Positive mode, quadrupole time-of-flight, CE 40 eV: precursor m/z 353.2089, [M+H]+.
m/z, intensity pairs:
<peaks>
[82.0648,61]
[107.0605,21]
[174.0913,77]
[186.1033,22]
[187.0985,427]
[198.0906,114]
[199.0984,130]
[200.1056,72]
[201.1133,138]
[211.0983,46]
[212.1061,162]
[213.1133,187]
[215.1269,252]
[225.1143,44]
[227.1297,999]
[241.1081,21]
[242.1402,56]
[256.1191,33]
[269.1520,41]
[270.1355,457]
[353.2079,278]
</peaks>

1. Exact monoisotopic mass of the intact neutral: 352.2012
2. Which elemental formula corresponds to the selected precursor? C19H25N6O+
3. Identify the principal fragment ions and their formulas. 270.1355 C14H16N5O+, 227.1297 C13H15N4+, 187.0985 C10H11N4+
4. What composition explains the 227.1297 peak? C13H15N4+
5. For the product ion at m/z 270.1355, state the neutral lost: C5H9N
6. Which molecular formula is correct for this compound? C19H24N6O
7. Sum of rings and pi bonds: 11
8. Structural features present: amide; nitrile; piperidine; pyrazole; pyrimidine
9. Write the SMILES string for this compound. CCC(C)(C#N)C(=O)N1CCC(c2nccc(-c3cnn(C)c3)n2)CC1
